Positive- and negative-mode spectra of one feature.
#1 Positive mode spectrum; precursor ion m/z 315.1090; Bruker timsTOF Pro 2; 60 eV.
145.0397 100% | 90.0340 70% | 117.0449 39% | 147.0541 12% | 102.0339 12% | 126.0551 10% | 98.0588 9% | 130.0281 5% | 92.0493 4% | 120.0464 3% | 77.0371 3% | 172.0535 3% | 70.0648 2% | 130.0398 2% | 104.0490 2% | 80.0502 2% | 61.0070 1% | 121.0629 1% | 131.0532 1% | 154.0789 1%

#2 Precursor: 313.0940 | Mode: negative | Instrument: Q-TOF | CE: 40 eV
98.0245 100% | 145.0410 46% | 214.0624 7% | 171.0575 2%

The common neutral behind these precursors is 314.1017 from 315.1090 as [M+H]+, 314.1013 from 313.0940 as [M-H]-.
Formula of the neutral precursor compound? C15H14N4O4. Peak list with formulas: from the [M+H]+ precursor, 147.0541 C8H7N2O+, 145.0397 C8H5N2O+, 126.0551 C6H8NO2+, 117.0449 C7H5N2+, 90.0340 C6H4N+. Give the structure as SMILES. O=C(NCCN1C(=O)CCC1=O)c1nc2ccccc2c(=O)[nH]1. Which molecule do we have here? N-[2-(2,5-dioxopyrrolidin-1-yl)ethyl]-4-oxo-3,4-dihydroquinazoline-2-carboxamide.
